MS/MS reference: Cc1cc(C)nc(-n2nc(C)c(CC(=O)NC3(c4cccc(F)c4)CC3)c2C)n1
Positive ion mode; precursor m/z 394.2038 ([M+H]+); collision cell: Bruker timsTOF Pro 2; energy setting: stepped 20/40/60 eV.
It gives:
107.0612:3 135.0625:3 152.0877:4 174.1037:24 175.1108:13 188.1196:5 198.1034:3 201.1147:4 215.1306:65 243.1254:9 394.2061:100
CCS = 199.8
